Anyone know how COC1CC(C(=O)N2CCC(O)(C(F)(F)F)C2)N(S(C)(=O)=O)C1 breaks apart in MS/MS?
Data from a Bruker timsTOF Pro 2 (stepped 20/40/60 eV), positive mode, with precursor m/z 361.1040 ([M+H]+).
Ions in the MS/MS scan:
strong (>30%): 329.078 178.054 361.104 146.028
medium (5-30%): 251.101 100.077 68.050 184.059 156.064 262.037
CCS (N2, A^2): 172.9
